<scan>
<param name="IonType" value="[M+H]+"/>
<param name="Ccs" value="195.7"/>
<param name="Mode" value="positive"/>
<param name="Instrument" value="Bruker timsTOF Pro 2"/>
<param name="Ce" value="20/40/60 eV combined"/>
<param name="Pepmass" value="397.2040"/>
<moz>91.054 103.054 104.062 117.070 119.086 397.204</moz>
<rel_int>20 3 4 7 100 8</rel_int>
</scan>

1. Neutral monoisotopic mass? 396.1962
2. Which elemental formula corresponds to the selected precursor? C22H26FN4O2+
3. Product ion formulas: 119.086 C9H11+, 117.070 C9H9+, 91.054 C7H7+
4. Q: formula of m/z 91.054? C7H7+
5. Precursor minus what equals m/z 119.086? C13H15FN4O2
6. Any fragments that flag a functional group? 91.054 = benzyl/tropylium
7. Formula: C22H25FN4O2
8. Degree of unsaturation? 12
9. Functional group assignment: amide, methoxy, benzene ring, aryl fluoride
10. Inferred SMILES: CCc1ccc(Cn2nnc(C(=O)NCCc3ccc(F)c(OC)c3)c2C)cc1
